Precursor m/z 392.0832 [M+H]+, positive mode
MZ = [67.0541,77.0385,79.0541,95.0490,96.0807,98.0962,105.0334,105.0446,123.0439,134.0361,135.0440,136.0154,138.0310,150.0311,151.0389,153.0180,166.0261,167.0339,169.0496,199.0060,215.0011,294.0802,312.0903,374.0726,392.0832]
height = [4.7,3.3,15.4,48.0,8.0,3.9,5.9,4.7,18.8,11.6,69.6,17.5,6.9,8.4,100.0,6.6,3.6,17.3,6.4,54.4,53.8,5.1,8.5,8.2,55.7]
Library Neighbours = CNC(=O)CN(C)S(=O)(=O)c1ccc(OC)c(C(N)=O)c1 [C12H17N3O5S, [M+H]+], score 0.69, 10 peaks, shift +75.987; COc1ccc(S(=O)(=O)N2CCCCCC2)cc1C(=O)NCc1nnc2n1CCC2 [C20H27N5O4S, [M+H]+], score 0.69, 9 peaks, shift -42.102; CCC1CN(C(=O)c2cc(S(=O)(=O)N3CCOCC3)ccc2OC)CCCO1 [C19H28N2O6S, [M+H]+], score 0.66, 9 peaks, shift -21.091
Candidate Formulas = C15H21NO7S2 (-0.1 ppm), C16H20ClF2N3S2 (+1.0 ppm), C9H19F5N3O4PS (+1.3 ppm); 88 CHNOPSFCl formulas within 5 ppm
Formula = C15H21NO7S2
Precursor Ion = C15H22NO7S2+
Fragments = 199.0060 C8H7O4S+, 151.0389 C8H7O3+, 135.0440 C8H7O2+
Diagnostic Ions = 135.0440 = methylenedioxybenzyl or methoxybenzoyl
Smiles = COc1ccc(S(=O)(=O)N2CCCC(S(C)(=O)=O)CC2)cc1C(=O)O
Instrument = Orbitrap ID-X
Collision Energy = stepped or merged NCE 20/45/60
